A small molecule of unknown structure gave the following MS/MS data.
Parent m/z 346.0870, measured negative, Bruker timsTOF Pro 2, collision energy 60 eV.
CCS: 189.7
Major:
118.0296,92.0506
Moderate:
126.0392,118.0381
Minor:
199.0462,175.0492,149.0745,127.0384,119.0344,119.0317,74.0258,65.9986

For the [M-H]- case the neutral comes to 346.0870 + 1.0073 = 347.0943 Da.
Filtering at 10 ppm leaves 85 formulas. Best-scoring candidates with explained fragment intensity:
C16H17N3O4S +0.9 ppm, 100%
C11H12F3N7O3 -3.2 ppm, 100%
C13H15F2N3O6 +4.0 ppm, 100%
Fragments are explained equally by C16H17N3O4S and C11H12F3N7O3; identified formula C16H17N3O4S (+0.9 ppm, RDBE 10).
Observed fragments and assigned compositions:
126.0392 C6H8NS-, loss of C10H8N2O4
118.0296 C7H4NO-, loss of C9H12N2O3S
92.0506 C6H6N-, loss of C10H10N2O4S
65.9986 C3NO-, loss of C13H16N2O3S
Interpreted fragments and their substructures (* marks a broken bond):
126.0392 *c1cnc(C(C)C)s1
92.0506 *Nc1ccc(*)cc1
Verdict: c1cc(C(=O)NCC(=O)O)ccc1NC(=O)c1cnc(C(C)C)s1 (formula C16H17N3O4S).
